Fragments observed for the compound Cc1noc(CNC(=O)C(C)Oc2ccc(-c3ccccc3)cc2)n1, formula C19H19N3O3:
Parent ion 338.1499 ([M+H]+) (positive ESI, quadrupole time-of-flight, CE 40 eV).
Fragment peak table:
- S [over 30%]: 152.063 / 153.070 / 169.102 / 170.073 / 179.086 / 197.097
- M [5 to 30%]: 141.070 / 182.073
